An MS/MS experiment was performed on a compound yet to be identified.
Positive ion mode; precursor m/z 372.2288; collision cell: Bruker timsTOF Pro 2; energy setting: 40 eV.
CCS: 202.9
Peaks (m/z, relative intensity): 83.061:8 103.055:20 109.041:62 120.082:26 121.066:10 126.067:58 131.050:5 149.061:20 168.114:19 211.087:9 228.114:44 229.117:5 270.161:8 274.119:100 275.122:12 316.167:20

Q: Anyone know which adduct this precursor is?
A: [M+H]+
Q: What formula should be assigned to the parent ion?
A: C21H30N3O3+
Q: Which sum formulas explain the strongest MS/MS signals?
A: 316.167 C17H22N3O3+, 274.119 C14H16N3O3+, 228.114 C13H14N3O+, 149.061 C9H9O2+, 126.067 C5H8N3O+, 120.082 C8H10N+, 109.041 C5H5N2O+, 103.055 C8H7+
Q: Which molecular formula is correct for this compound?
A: C21H29N3O3
Q: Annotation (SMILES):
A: Cc1nn(C(C)C)cc1C(=O)NC(C)(C(=O)OC(C)(C)C)c1ccccc1
Q: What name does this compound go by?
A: tert-butyl 2-{[3-methyl-1-(propan-2-yl)-1H-pyrazol-4-yl]formamido}-2-phenylpropanoate
